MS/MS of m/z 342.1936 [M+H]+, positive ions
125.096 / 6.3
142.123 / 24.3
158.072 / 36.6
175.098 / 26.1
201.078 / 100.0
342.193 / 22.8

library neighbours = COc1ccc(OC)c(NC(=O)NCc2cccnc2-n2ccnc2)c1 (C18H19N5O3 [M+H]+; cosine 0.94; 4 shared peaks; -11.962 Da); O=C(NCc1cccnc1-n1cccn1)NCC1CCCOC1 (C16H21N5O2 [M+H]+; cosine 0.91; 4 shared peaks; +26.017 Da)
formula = C18H23N5O2
precursor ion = C18H24N5O2+
smiles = CC1(C)C(NC(=O)NCc2cccnc2-n2cccn2)C2CCOC21
instrument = Bruker timsTOF Pro 2
collision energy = 20 eV
ccs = 182.6
